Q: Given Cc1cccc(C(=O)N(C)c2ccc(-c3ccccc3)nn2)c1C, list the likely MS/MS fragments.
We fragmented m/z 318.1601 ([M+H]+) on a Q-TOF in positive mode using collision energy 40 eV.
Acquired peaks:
large, 30-100% | 105.071 [C8H9+] / 133.066 [C9H9O+] / 146.097 [C10H12N+]
medium, 5-30% | 79.055 [C6H7+] / 103.055 [C8H7+] / 131.074 [C9H9N+]
small, 0-5% | 77.040 [C6H5+] / 186.103 [C11H12N3+]
